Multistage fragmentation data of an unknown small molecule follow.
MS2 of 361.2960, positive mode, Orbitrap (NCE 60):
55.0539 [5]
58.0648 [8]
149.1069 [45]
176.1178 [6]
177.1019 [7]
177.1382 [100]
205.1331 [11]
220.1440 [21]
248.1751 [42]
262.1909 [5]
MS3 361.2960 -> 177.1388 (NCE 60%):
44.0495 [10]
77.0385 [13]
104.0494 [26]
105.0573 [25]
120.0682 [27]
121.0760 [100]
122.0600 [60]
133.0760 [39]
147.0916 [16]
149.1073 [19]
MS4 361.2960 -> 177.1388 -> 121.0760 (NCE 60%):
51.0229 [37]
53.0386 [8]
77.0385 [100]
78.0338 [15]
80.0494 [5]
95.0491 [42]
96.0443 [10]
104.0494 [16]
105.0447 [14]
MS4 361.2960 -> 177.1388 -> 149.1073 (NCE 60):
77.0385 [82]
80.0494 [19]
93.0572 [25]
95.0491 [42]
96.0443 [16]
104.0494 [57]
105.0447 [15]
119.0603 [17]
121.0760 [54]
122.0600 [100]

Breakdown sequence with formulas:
C21H37N4O+ -(C10H20N2O)-> C11H17N2+ -(C4H8)-> C7H9N2+
C21H37N4O+ -(C10H20N2O)-> C11H17N2+ -(C2H4)-> C9H13N2+
Adduct: [M+H]+
Formula: C21H36N4O
Smiles: CCN(CC)c1cc(CCC(=O)NCCN(C)C2CCCCC2)ccn1
Name: N-{2-[cyclohexyl(methyl)amino]ethyl}-3-[2-(diethylamino)pyridin-4-yl]propanamide
